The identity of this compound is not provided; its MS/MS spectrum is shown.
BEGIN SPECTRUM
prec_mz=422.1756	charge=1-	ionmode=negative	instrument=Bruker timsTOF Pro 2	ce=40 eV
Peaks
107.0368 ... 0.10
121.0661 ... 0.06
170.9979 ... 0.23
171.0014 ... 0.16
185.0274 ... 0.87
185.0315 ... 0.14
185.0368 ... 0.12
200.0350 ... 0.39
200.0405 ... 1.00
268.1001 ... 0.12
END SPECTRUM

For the [M-H]- case the neutral comes to 422.1756 + 1.0073 = 423.1829 Da.
128 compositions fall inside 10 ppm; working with C20H29N3O5S (+0.2 ppm; RDBE 8).
Product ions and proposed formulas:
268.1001 C13H18NO3S-, loss of C7H10N2O2
200.0405 C8H10NO3S-, loss of C12H18N2O2
185.0274 C8H9O3S-, loss of C12H19N3O2
170.9979 C6H5NO3S-, loss of C14H23N2O2
121.0661 C8H9O-, loss of C12H19N3O4S
Compound: 1-(4-ethoxybenzenesulfonyl)-N-(4-methyl-2-oxopiperidin-3-yl)piperidine-4-carboxamide. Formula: C20H29N3O5S. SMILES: CCOc1ccc(S(=O)(=O)N2CCC(C(=O)NC3C(=O)NCCC3C)CC2)cc1.
